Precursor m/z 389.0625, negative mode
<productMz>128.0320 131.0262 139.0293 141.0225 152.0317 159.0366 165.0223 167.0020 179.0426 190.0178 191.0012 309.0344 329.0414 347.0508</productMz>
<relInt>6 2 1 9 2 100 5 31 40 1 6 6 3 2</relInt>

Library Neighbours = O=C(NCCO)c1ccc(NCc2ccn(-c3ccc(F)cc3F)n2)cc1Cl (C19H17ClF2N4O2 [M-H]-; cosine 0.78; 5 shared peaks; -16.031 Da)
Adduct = [M-H]-
Candidate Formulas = C18H13ClF2N4O2 (+0.7 ppm), C17H17ClF2O6 (+4.1 ppm), C15H19ClF4O3S (+4.7 ppm); 210 CHNOPSFCl formulas within 10 ppm
Formula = C18H13ClF2N4O2
Groups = amide, benzene ring, pyrazole, aryl fluoride, aryl chloride
Smiles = CC(=O)Nc1ccc(Cl)cc1NC(=O)c1cnn(-c2ccc(F)cc2F)c1
Instrument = Bruker timsTOF Pro 2
Collision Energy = 40 eV
Ccs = 191.7
